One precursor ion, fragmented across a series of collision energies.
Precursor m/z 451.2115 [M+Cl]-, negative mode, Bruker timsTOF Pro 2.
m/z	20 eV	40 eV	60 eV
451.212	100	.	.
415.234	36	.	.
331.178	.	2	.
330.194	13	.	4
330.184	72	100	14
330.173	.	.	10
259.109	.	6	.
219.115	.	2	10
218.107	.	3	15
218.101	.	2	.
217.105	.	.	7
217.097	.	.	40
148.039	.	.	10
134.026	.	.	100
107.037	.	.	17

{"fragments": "415.234 C22H31N4O4-, 217.097 C12H13N2O2-, 134.026 C7H4NO2-", "formula": "C22H32N4O4", "smiles": "c1(NC(=O)C2CCCN(C(=O)NC(C)C)C2)cccc(OCC(=O)N2CCCC2)c1"}
